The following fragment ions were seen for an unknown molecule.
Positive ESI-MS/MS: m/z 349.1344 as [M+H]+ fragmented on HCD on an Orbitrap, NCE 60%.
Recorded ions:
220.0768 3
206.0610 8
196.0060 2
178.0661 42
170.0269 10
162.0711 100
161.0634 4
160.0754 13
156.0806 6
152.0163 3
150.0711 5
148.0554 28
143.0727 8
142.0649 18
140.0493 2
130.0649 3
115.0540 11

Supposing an [M+H]+ ion, M works out to 349.1344 - 1.0073 = 348.1271 Da.
Within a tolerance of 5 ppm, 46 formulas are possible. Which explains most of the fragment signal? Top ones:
C21H17FN2O2 -0.8 ppm, 98%
C12H19F2N6O2P -1.1 ppm, 97%
C18H18F2N2O3 -4.1 ppm, 98%
Product-ion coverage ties C21H17FN2O2 with C18H18F2N2O3; formula assigned as C21H17FN2O2 (-0.8 ppm, RDBE 14).
The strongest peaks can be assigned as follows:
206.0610 C11H9FNO2+, loss of C10H9N
178.0661 C10H9FNO+, loss of C11H9NO
162.0711 C10H9FN+, loss of C11H9NO2
160.0754 C10H10NO+, loss of C11H8FNO
156.0806 C11H10N+, loss of C10H8FNO2
150.0711 C9H9FN+, loss of C12H9NO2
148.0554 C9H7FN+, loss of C12H11NO2
143.0727 C10H9N+, loss of C11H9FNO2
142.0649 C10H8N+, loss of C11H10FNO2
Assign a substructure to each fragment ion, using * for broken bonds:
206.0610 *c1c(C)n(CC(=O)O)c2ccc(F)cc12
150.0711 *c1c(C)n(*)c2ccc(F)cc12
148.0554 *c1c(C)n(*)c2ccc(F)cc12
143.0727 *Cc1ccc2ccccc2n1
Everything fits Cc1c(Cc2ccc3ccccc3n2)c2cc(F)ccc2n1CC(=O)O, a C21H17FN2O2 molecule.
